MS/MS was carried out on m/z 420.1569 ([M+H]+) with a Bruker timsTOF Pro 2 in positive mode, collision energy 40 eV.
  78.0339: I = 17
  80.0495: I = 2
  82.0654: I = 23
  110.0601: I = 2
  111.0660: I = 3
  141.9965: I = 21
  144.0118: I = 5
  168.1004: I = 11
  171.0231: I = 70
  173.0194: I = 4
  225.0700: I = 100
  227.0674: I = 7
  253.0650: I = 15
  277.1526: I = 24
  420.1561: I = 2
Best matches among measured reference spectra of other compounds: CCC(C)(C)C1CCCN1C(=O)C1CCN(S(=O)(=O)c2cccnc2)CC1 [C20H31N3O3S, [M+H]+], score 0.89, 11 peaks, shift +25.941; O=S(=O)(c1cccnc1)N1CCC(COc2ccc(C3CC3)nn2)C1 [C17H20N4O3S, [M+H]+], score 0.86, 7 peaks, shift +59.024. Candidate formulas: C18H24F3N3O3S (+1.4 ppm), C17H23F2N3O7 (-1.9 ppm), C11H25ClF2N9O2P (-7.0 ppm); 155 CHNOPSFCl formulas within 10 ppm. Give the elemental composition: C18H24F3N3O3S. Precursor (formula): C18H25F3N3O3S+. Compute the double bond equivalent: 7. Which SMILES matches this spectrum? O=C(NC1CCC(C(F)(F)F)CC1)C1CCN(S(=O)(=O)c2cccnc2)CC1.
